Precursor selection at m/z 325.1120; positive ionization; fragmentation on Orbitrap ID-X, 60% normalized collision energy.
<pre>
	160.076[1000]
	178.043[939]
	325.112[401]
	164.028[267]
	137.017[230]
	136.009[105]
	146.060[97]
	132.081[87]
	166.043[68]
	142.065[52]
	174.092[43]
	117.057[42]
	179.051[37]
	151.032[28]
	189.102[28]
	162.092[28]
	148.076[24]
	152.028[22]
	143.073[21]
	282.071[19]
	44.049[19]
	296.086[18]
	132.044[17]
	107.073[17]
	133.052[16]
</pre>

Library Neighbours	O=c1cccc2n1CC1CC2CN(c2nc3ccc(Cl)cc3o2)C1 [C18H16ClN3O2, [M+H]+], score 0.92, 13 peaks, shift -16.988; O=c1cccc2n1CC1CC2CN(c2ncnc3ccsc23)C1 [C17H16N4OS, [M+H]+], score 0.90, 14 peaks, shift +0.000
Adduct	[M+H]+
Candidate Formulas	C17H16N4OS (+0.7 ppm), C9H17F5N4OS (+1.2 ppm), C13H19ClF2N2O3 (-1.6 ppm), C9H20F3N2O5P (-4.5 ppm); 32 CHNOPSFCl formulas within 5 ppm
Formula	C17H16N4OS
Fragments	178.043 C8H8N3S+; 166.043 C7H8N3S+; 164.028 C7H6N3S+; 160.076 C10H10NO+; 146.060 C9H8NO+; 137.017 C6H5N2S+; 136.009 C6H4N2S+; 132.081 C9H10N+
Rdbe	12
Smiles	O=c1cccc2n1CC1CC2CN(c2nc3cnccc3s2)C1
